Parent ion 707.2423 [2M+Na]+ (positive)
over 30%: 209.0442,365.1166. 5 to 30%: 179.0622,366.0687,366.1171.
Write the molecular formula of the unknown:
C16H18N6OS
Report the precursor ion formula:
C32H36N12NaO2S2+
Assign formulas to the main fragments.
365.1166 C16H18N6NaOS+; 209.0442 C9H6N4NaO+; 179.0622 C7H12N2NaS+
Identify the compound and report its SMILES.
CCc1cnc(CCNC(=O)Nc2ccc(-n3cccn3)nc2)s1
MS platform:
Bruker timsTOF Pro 2
Collision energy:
stepped 20/40/60 eV
CCS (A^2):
254.5
